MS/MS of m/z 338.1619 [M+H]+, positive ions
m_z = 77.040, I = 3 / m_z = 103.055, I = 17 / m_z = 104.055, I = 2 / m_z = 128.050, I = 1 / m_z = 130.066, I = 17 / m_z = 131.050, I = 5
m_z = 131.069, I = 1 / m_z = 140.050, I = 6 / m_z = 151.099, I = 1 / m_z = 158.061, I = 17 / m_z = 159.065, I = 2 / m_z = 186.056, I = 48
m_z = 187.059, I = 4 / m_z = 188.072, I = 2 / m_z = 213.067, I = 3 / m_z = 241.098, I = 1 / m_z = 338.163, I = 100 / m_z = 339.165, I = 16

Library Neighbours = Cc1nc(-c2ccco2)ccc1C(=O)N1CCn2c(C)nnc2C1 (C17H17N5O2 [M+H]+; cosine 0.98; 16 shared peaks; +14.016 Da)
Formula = C18H19N5O2
Fragments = 213.067 C12H9N2O2+, 186.056 C11H8NO2+, 158.061 C10H8NO+, 140.050 C10H6N+, 130.066 C9H8N+
Smiles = CCc1nnc2n1CCN(C(=O)c1ccc(-c3ccco3)nc1C)C2
Instrument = Bruker timsTOF Pro 2
Collision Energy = 20/40/60 eV combined
Ccs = 187.9
